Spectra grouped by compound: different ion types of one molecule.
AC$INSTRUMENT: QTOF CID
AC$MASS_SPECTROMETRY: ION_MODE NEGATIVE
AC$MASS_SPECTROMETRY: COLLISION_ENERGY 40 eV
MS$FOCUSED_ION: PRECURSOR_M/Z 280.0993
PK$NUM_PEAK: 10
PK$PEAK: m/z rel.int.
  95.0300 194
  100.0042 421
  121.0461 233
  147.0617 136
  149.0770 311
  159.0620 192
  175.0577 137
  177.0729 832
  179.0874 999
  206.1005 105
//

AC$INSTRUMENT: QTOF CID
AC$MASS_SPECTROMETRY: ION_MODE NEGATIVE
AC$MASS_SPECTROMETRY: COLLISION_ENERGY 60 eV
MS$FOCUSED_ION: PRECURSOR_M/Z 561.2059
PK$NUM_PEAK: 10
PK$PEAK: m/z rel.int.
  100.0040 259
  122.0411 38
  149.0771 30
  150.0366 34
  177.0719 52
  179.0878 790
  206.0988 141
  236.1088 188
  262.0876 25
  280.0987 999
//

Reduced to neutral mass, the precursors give 281.1066 from 280.0993 as [M-H]-, 281.1066 from 561.2059 as [2M-H]-.
formula: C14H16FNO4
fragments: from the [2M-H]- precursor, 280.0987 C14H15FNO4-, 236.1088 C13H15FNO2-, 206.0988 C12H13FNO-, 179.0878 C11H12FO-, 100.0040 C3H2NO3-
smiles: O=C(O)CNC(=O)C1(c2cccc(F)c2)CCOCC1
